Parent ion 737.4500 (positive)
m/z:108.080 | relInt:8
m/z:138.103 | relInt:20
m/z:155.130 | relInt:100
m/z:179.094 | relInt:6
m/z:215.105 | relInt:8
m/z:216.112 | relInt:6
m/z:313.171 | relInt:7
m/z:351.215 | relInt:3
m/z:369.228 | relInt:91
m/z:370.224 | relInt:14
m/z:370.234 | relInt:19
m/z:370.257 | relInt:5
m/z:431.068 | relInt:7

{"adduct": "[2M+H]+", "formula": "C21H28N4O2", "fragments": "369.228 C21H29N4O2+, 179.094 C8H11N4O+, 155.130 C7H15N4+, 138.103 C7H12N3+, 108.080 C7H10N+", "smiles": "c1(C(C)C)nnc(CNC(=O)C2CC23CC(C)(C)Oc2ccccc23)n1C", "instrument": "Bruker timsTOF Pro 2", "collision_energy": "60 eV", "ccs": "259.2"}
